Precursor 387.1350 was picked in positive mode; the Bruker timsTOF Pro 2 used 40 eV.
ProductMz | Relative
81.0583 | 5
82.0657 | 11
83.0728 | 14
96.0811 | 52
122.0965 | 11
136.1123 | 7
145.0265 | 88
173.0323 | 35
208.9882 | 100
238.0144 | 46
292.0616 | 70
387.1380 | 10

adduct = [M+H]+
neutral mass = 386.1276
precursor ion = C18H22F3N2O2S+
fragments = 292.0616 C12H13F3NO2S+; 238.0144 C8H7F3NO2S+; 208.9882 C7H4F3O2S+; 145.0265 C7H4F3+; 122.0965 C8H12N+; 96.0811 C6H10N+; 83.0728 C5H9N+; 82.0657 C5H8N+
formula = C18H21F3N2O2S
rdbe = 8
groups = sulfonamide; benzene ring; piperidine; trifluoromethyl
smiles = Cc1ccc(C)n1C1CCN(S(=O)(=O)c2ccc(C(F)(F)F)cc2)CC1
